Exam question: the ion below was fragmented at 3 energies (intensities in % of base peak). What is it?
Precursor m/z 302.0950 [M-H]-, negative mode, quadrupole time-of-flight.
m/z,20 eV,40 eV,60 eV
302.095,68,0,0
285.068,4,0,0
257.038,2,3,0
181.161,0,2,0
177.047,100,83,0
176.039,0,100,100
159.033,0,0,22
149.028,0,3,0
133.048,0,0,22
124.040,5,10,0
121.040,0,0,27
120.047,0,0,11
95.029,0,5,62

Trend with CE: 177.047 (C9H6FN2O-) dominant early, 176.039 (C9H5FN2O-) dominant late.
1. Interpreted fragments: 177.047 C9H6FN2O-, 176.039 C9H5FN2O-, 121.040 C6H5N2O-, 95.029 C6H4F-
2. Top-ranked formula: C15H14FN3O3
3. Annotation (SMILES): NC(=O)C1CCC1C(=O)Nc1cc(-c2ccc(F)cc2)on1
4. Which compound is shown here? N1-[5-(4-fluorophenyl)-1,2-oxazol-3-yl]cyclobutane-1,2-dicarboxamide
